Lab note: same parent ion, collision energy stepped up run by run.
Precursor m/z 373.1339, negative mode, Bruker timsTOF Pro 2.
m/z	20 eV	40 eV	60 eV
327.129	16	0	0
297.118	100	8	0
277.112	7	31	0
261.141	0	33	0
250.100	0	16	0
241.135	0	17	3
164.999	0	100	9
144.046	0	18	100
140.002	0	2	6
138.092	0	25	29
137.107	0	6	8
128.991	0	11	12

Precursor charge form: [M+HCOO]-
Annotated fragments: 327.129 C16H21ClFN2O2-, 297.118 C15H19ClFN2O-, 277.112 C15H18ClN2O-, 261.141 C15H18FN2O-, 250.100 C14H17ClNO-, 241.135 C15H17N2O-, 138.092 C8H12NO-, 128.991 C6H3ClF-
State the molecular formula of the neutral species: C16H22ClFN2O2
Write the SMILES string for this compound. CN1CCC(CC(=O)NC(CO)c2cccc(Cl)c2F)CC1
Putative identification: N-[1-(3-chloro-2-fluorophenyl)-2-hydroxyethyl]-2-(1-methylpiperidin-4-yl)acetamide
